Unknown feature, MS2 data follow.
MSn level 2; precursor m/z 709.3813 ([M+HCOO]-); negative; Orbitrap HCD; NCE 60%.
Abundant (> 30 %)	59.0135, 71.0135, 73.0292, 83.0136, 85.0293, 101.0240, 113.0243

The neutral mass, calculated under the [M+HCOO]- assumption, is 709.3813 - 44.9982 = 664.3831 Da.
Considering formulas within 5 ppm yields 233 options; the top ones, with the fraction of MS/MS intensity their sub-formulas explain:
C37H60O6S2 -0.1 ppm, 100%
C33H57FO12 -0.5 ppm, 100%
C37H52N4O7 -0.8 ppm, 100%
C36H56O11 +1.3 ppm, 100%
Candidate C36H56O11 preferred (+1.3 ppm, RDBE 9); candidates such as C37H60O6S2 achieve the same coverage only with more heteroatom kinds.
With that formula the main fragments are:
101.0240 C4H5O3-, loss of C33H52O10
85.0293 C4H5O2-, loss of C33H52O11
73.0292 C3H5O2-, loss of C34H52O11
71.0135 C3H3O2-, loss of C34H54O11
59.0135 C2H3O2-, loss of C35H54O11; acetate or sugar cross-ring ion
Product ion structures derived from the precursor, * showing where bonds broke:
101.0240 *C(O)C(O)C(*)CO
85.0293 *CC(=O)C(*)(C)O
71.0135 *C(=O)C(*)(C)O
Best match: C=C(C)CCC(=O)C(C)(O)C1C(O)CC2(C)C3CC=C4C(CC(O)C(OC5OC(CO)C(O)C(O)C5O)C4(C)C)C3(C)C(=O)CC12C [C36H56O11]
Which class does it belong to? Lipids and lipid-like molecules / Steroids and steroid derivatives
